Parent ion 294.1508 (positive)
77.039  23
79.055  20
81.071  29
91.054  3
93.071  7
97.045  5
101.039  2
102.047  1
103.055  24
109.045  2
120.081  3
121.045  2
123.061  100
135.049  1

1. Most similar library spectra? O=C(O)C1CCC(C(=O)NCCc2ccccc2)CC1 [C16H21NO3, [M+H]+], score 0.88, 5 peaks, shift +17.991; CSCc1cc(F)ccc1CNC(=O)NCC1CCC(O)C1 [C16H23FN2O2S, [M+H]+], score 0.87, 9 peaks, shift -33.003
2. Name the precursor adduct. [M+H]+
3. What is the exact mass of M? 293.1427
4. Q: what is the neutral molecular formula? C16H20FNO3
5. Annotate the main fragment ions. 123.061 C8H8F+; 120.081 C8H10N+; 103.055 C8H7+; 97.045 C6H6F+; 81.071 C6H9+
6. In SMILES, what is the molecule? C1CC(C(=O)O)CCC1NC(=O)Cc1cc(C)ccc1F
7. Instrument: Bruker timsTOF Pro 2
8. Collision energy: 60 eV
9. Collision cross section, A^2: 173.6
